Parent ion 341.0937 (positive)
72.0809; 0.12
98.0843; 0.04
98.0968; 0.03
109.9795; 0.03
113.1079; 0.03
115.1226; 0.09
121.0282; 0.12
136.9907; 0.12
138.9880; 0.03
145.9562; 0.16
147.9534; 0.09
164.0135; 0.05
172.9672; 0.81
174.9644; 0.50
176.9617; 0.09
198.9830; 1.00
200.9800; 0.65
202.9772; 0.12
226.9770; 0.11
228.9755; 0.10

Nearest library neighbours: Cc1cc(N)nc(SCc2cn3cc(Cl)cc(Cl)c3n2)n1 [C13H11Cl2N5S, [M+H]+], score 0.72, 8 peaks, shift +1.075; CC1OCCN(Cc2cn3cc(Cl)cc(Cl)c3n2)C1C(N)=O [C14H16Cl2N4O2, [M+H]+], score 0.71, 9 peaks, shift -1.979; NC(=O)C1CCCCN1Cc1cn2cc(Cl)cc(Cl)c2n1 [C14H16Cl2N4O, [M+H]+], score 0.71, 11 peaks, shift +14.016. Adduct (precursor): [M+H]+. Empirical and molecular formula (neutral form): C15H18Cl2N4O. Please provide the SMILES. CC1CN(C)CCN1C(=O)Cc1cn2cc(Cl)cc(Cl)c2n1. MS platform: Bruker timsTOF Pro 2. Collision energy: 60 eV. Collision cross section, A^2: 176.1.
